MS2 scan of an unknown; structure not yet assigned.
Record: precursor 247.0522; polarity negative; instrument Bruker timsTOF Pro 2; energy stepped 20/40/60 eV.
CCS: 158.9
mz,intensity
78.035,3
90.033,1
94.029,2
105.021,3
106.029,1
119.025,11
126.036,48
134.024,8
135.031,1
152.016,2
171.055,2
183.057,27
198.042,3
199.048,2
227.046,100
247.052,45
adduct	[M-H]-
neutral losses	FH (hydrogen fluoride) to 227.046
formula	C12H9FN2O3
groups	amide, phenol, benzene ring, pyridine, aryl fluoride
smiles	O=C(Nc1cccc(O)c1F)c1ncccc1O
